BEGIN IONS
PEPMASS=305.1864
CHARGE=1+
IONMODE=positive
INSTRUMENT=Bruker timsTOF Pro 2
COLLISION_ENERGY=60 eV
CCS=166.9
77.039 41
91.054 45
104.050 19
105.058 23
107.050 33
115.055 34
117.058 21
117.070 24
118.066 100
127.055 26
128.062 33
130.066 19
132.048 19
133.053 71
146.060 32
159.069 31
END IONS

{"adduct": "[M+H]+", "formula": "C17H24N2O3", "smiles": "COC1CC(CO)N(Cc2cccc(OCCCC#N)c2)C1"}
